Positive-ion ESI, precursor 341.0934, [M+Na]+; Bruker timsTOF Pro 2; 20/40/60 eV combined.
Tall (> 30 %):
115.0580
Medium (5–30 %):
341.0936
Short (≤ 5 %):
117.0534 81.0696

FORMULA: C16H18N2O3S
SMILES: Cc1nnc(-c2cccc(C(=O)OCC3CCSCC3)c2)o1
